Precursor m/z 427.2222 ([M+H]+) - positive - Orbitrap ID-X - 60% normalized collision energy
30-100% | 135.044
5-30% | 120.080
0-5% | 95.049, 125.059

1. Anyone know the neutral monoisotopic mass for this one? 426.2155
2. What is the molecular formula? C24H30N2O5
3. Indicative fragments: 135.044 = methylenedioxybenzyl or methoxybenzoyl, 120.080 = phenylalanine immonium
4. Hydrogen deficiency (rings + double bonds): 11
5. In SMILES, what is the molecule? COC(=O)C(Cc1ccccc1)NC(=O)C(CC(C)C)NC(=O)c1ccc(OC)cc1
